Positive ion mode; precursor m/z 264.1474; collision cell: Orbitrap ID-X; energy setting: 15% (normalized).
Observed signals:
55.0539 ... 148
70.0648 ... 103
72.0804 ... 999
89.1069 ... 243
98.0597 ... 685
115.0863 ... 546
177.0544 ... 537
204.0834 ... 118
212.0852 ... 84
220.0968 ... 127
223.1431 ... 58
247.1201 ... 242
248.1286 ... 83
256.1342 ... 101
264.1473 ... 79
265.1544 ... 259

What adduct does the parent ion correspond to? [M]+. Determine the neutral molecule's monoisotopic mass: 264.1474. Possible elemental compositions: C7H20N8OS (-0.5 ppm), C14H20N2O3 (+2.1 ppm), C12H22F2N2S (+2.9 ppm), C12H25O4P (-4.2 ppm); 6 CHNOPSFCl formulas within 5 ppm. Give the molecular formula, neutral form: C14H20N2O3. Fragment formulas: 177.0544 C10H9O3+, 115.0863 C5H11N2O+, 98.0597 C5H8NO+, 89.1069 C4H13N2+, 72.0804 C4H10N+.
